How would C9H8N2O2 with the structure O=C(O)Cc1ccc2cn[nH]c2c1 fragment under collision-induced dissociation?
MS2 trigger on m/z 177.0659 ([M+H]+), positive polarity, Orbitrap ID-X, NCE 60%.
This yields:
51.0228	23
53.0384	29
77.0382	152
86.0032	37
95.0488	375
102.0461	37
103.0539	138
104.0492	235
105.0444	102
105.0570	105
131.0601	999
132.0679	140
